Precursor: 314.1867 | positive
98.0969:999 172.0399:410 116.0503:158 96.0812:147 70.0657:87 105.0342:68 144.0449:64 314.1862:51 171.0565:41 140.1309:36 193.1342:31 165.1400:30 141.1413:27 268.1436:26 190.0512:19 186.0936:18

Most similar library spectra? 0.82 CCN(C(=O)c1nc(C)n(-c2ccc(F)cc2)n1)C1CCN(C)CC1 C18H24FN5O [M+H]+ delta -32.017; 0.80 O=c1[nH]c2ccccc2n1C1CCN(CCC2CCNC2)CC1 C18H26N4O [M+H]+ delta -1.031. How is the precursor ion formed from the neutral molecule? [M+H]+. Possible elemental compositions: C18H23N3O2 (+1.3 ppm), C15H27ClF3N (+3.2 ppm), C11H28N3O5P (+8.8 ppm), C14H19N9 (+9.8 ppm); 26 CHNOPSFCl formulas within 10 ppm. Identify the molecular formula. C18H23N3O2. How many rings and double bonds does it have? 9. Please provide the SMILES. CCN1CCC(N(CC)C(=O)c2coc(-c3ccccc3)n2)C1. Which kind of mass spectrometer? Bruker timsTOF Pro 2. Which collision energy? 40 eV. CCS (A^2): 179.0.
